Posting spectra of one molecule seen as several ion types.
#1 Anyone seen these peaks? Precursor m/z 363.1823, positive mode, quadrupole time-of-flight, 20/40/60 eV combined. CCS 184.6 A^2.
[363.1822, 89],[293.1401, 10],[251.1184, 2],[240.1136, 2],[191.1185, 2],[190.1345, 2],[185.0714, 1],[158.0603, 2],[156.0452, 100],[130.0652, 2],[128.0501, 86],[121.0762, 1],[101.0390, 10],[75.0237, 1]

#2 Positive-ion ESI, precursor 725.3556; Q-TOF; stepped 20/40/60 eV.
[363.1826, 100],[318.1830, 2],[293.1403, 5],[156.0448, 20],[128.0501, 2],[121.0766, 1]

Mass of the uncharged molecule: 362.1750 from 363.1823 as [M+H]+, 362.1742 from 725.3556 as [2M+H]+.
FORMULA	C21H22N4O2
FRAGMENTS	from the [M+H]+ precursor, 293.1401 C17H17N4O+; 156.0452 C10H6NO+; 128.0501 C9H6N+
SMILES	CC(C)c1nnc(C23CCC2CCN3C(=O)c2cnc3ccccc3c2)o1
